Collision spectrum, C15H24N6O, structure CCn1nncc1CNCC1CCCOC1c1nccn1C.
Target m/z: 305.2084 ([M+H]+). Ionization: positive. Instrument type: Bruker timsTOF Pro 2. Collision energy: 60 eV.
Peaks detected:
82.0398 36 C3H4N3+
83.0605 78 C4H7N2+
95.0609 70 C5H7N2+
107.0607 83 C6H7N2+
120.0685 33 C7H8N2+
121.0766 100 C7H9N2+
122.0835 83 C7H10N2+
133.0762 55 C8H9N2+
134.0841 32 C8H10N2+
137.0716 44 C7H9N2O+
149.1080 51 C9H13N2+
167.1186 86 C9H15N2O+
